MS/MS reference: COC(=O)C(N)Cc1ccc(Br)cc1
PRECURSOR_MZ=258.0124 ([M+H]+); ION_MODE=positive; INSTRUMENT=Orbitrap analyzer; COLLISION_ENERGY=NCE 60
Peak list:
91.0539	3 (C7H7+)
92.0617	4 (C7H8+)
118.0648	31 (C8H8N+)
119.0726	100 (C8H9N+)
197.9912	14 (C8H9BrN+)
198.9753	4 (C8H8BrO+)
